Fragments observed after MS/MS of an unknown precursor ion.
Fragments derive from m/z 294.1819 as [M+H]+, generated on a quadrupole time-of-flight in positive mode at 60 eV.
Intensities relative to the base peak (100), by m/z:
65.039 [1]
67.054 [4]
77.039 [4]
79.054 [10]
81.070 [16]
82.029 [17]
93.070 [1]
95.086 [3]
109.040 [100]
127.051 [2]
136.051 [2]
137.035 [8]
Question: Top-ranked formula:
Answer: C15H23N3O3
Question: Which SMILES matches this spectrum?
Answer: COc1cnc(C(=O)NCC2(CCO)CCCCC2)nc1
